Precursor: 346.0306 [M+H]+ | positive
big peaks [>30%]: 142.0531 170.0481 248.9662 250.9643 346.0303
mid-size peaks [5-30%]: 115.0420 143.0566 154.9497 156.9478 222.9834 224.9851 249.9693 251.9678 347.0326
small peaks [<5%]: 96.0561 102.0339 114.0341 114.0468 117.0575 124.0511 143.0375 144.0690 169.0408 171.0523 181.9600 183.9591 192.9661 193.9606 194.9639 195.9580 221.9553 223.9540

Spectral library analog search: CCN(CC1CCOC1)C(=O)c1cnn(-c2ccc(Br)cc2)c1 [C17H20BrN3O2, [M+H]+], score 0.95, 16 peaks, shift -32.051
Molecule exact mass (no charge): 345.0225
What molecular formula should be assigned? C14H12BrN5O
Fragment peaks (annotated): 248.9662 C10H6BrN2O+, 170.0481 C8H4N5+, 154.9497 C6H4Br+, 144.0690 C9H8N2+, 142.0531 C9H6N2+, 124.0511 C5H6N3O+, 96.0561 C4H6N3+
Unsaturation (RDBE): 11
Detected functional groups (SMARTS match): amide, benzene ring, pyrazole, aryl bromide
Structure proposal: Cn1cc(NC(=O)c2cnn(-c3ccc(Br)cc3)c2)cn1
Instrument: Bruker timsTOF Pro 2
Which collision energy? 20/40/60 eV combined
CCS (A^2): 183.8
